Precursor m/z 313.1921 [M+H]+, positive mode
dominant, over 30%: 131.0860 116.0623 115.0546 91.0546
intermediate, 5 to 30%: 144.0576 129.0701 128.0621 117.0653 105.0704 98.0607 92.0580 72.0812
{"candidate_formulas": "C16H25FN2O3 (-0.3 ppm), C14H27F3N2S (+0.4 ppm), C11H26ClFN6O (+2.4 ppm), C19H24N2O2 (+3.3 ppm); 26 CHNOPSFCl formulas within 10 ppm", "formula": "C19H24N2O2", "groups": "amide, lactam, benzene ring", "smiles": "Cc1ccc(C=CCC(=O)NCC2CC(=O)N(C3CC3)C2)cc1", "instrument": "Bruker timsTOF Pro 2", "collision_energy": "60 eV", "ccs": "175.7"}
